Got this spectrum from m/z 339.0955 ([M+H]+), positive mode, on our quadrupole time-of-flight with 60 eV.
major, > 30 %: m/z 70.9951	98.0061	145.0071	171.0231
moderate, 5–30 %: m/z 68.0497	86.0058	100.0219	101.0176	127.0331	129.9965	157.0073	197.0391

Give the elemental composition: C14H18N4O2S2
Structure, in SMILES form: CCOC(=O)c1cnc(N2CCN(Cc3cscn3)CC2)s1
